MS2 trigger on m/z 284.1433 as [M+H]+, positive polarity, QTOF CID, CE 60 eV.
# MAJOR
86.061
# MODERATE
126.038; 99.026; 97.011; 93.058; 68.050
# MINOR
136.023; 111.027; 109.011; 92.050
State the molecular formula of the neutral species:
C13H21N3O2S
Inferred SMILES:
CN(C)C(CNC(=O)C1CC(O)CN1)c1cccs1
